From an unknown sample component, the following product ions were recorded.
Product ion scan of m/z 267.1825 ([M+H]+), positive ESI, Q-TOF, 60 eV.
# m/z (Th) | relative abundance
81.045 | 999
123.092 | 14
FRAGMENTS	81.045 C4H5N2+
FORMULA	C13H22N4O2
GROUPS	amide; tertiary amine; morpholine; pyrazole
SMILES	CC1OCCN(Cc2ccn(C(C)C)n2)C1C(N)=O
NAME	(2R,3S)-2-methyl-4-{[1-(propan-2-yl)-1H-pyrazol-3-yl]methyl}morpholine-3-carboxamide
